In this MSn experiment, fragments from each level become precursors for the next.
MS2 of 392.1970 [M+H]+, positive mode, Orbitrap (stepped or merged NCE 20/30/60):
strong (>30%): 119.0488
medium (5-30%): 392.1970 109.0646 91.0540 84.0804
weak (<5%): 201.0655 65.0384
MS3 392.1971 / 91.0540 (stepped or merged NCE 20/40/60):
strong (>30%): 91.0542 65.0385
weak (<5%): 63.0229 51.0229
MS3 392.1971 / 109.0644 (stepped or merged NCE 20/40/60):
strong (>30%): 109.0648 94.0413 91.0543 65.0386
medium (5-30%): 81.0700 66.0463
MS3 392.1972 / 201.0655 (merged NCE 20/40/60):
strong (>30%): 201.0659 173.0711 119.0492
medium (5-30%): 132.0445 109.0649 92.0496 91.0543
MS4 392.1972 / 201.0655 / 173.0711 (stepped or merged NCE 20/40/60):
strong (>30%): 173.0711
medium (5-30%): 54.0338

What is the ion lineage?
C23H26N3O3+, minus C16H19N3O3 gives C7H7+
C23H26N3O3+, minus C16H17N3O2 gives C7H9O+
C23H26N3O3+, minus C12H17NO gives C11H9N2O2+, minus CO gives C10H9N2O+
Assigned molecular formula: C23H25N3O3. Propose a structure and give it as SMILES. c12cc(CC(=O)NC3CCN(C(=O)c4ccc(C)cc4)CC3)ccc1CC(=O)N2.
